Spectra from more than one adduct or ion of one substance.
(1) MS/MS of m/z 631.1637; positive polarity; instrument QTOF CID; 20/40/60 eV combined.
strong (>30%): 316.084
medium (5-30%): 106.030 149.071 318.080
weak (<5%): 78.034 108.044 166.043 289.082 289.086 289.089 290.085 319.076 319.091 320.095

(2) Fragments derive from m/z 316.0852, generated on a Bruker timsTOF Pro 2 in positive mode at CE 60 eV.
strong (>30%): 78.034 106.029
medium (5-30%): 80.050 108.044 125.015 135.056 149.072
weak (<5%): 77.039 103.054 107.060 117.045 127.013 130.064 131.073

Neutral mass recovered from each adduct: 315.0782 from 631.1637 as [2M+H]+; 315.0779 from 316.0852 as [M+H]+.
FORMULA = C16H14ClN3O2
FRAGMENTS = from the [2M+H]+ precursor, 316.084 C16H15ClN3O2+; 149.071 C8H9N2O+; 106.030 C6H4NO+
SMILES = O=C1NCCN(C(=O)c2cccnc2)C1c1ccccc1Cl
NAME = 3-(2-chlorophenyl)-4-(pyridine-3-carbonyl)piperazin-2-one
